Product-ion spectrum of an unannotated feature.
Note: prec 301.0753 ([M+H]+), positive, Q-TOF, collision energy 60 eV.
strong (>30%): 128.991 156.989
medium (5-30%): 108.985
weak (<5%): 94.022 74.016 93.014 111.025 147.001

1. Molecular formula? C13H14ClFN2O3
2. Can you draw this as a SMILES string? NC(=O)C1(O)CCCN(C(=O)c2ccc(F)cc2Cl)C1
